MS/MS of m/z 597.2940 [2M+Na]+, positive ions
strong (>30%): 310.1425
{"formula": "C17H21NO3", "fragments": "310.1425 C17H21NNaO3+", "instrument": "Bruker timsTOF Pro 2", "collision_energy": "60 eV", "ccs": "229.1"}
